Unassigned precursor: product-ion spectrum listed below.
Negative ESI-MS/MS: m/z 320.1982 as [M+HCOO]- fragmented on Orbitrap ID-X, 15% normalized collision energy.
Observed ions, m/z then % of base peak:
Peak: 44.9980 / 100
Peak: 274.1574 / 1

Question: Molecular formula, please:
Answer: C16H25N3O
Question: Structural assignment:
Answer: CCC(C)NC(=O)NCC(C)N1CCc2ccccc21
